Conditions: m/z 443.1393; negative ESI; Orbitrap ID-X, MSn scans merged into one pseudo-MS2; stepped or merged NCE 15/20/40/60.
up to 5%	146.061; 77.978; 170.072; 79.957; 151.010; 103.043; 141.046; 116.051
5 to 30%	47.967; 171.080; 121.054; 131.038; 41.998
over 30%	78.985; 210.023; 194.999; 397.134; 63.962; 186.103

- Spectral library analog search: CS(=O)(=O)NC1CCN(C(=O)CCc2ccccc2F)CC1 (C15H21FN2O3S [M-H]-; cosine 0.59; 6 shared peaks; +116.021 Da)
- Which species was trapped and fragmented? [M+HCOO]-
- What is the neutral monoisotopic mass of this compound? 398.1413
- Composition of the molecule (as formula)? C20H22N4O3S
- What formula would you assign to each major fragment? 397.134 C20H21N4O3S-, 210.023 C9H8NO3S-, 186.103 C11H12N3-, 131.038 C8H5NO-, 121.054 C7H7NO-, 78.985 CH3O2S-, 63.962 O2S-, 47.967 OS-
- Candidate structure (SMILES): c1ccc(-c2c(C)nn(C)c2NC(=O)Nc2ccc(CS(C)(=O)=O)cc2)cc1
- State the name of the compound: 3-(1,3-dimethyl-4-phenyl-1H-pyrazol-5-yl)-1-[4-(methanesulfonylmethyl)phenyl]urea
